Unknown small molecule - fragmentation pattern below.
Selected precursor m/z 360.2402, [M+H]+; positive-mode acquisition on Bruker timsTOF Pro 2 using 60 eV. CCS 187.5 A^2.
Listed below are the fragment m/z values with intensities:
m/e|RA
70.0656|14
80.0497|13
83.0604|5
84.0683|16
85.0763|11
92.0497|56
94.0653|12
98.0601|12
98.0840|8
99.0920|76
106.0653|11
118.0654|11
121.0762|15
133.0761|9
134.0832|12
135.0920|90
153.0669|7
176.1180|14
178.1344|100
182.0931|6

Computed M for [M+H]+: 360.2402 - 1.0073 = 359.2329
Against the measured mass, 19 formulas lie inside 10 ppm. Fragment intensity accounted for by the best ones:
C19H29N5O2 +2.2 ppm, 96%
C14H27F2N9 -7.9 ppm, 93%
C24H29N3 -9.0 ppm, 93%
C17H28F3N5 +9.0 ppm, 93%
C19H29N5O2 explains m/z 98.0601 as C5H8NO+, a fragment for which C24H29N3 has no subformula.
Scoring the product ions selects C19H29N5O2 (mass error +2.2 ppm, RDBE 8).
Which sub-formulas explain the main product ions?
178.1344 C10H16N3+, loss of C9H14N2O2
176.1180 C10H14N3+, loss of C9H16N2O2
135.0920 C8H11N2+, loss of C11H19N3O2
121.0762 C7H9N2+, loss of C12H21N3O2
99.0920 C5H11N2+, loss of C14H19N3O2
92.0497 C6H6N+, loss of C13H24N4O2
84.0683 C4H8N2+, loss of C15H22N3O2
80.0497 C5H6N+, loss of C14H24N4O2
70.0656 C4H8N+, loss of C15H22N4O2
Likely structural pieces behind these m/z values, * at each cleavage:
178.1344 *N1CCN(Cc2ccccn2)CC1
176.1180 *N1CCN(Cc2ccccn2)CC1
99.0920 *CN1CCN(*)CC1
92.0497 *Cc1ccccn1
The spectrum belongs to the C19H29N5O2 compound O=C(NCC(=O)N1CCN(Cc2ccccn2)CC1)NC1CCCCC1.
